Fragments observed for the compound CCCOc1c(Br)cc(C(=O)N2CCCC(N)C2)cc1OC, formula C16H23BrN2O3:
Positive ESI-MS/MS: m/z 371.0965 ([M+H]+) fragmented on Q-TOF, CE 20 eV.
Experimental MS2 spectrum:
84.081(22) = C5H10N+,
228.950(280) = C8H6BrO3+,
270.997(999) = C11H12BrO3+,
354.070(331) = C16H21BrNO3+,
371.096(724) = C16H24BrN2O3+
